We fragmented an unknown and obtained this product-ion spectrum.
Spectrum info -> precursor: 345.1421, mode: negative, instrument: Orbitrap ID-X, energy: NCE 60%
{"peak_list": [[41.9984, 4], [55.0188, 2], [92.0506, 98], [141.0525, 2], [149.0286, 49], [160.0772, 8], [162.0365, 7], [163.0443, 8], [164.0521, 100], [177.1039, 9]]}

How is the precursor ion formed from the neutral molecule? [M-H]-
Which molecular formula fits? C19H20F2N2O2
Functional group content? amide, benzene ring, aryl fluoride
Can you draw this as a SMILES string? C(C)(C(=O)NC(C)(C)C(=O)Nc1ccccc1)c1c(F)cccc1F
